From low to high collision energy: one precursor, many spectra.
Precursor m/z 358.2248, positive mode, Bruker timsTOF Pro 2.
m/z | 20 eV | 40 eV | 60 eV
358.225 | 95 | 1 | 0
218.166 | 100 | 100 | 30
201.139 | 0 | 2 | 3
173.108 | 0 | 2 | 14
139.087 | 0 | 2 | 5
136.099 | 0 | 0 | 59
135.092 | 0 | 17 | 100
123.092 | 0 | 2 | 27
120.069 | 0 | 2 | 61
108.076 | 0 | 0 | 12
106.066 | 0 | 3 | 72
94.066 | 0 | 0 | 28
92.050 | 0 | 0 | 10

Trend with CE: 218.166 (C13H20N3+) dominant early, 135.092 (C8H11N2+) dominant late.
1. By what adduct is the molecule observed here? [M+H]+
2. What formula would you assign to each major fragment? 218.166 C13H20N3+, 173.108 C11H13N2+, 136.099 C8H12N2+, 135.092 C8H11N2+, 123.092 C7H11N2+, 120.069 C7H8N2+, 106.066 C7H8N+, 94.066 C6H8N+
3. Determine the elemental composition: C19H27N5O2
4. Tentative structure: CN(C)c1cc(CN2CCCCC2c2nnc(C3CCCO3)o2)ccn1
